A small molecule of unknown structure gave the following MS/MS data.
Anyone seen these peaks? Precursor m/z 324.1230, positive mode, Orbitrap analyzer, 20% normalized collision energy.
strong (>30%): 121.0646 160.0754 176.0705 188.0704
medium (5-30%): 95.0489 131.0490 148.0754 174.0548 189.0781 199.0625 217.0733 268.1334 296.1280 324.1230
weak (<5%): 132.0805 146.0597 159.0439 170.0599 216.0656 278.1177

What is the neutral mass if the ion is [M+H-H2O]+? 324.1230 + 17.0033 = 341.1263 Da.
The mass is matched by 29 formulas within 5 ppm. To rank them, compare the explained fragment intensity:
C19H19NO5 -0.1 ppm, 100%
C12H19N7O3S -2.1 ppm, 100%
C16H20FNO6 -3.5 ppm, 100%
C9H17F2N7O5 +1.1 ppm, 97%
Tie-break: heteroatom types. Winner C19H19NO5 (-0.1 ppm, RDBE 11); runner-up C12H19N7O3S needs more element kinds.
Proposed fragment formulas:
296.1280 C18H18NO3+, loss of carbon monoxide (CO)
188.0704 C11H10NO2+, loss of C8H8O2
176.0705 C10H10NO2+, loss of C9H8O2
160.0754 C10H10NO+, loss of C9H8O3
121.0646 C8H9O+, loss of C11H9NO3
Cleavage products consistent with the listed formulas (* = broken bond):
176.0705 *CNC(=O)COc1ccccc1C
121.0646 *COc1ccccc1C
These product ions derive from Cc1ccccc1OCC(=O)NCC(O)(c1ccoc1)c1ccco1, molecular formula C19H19NO5.
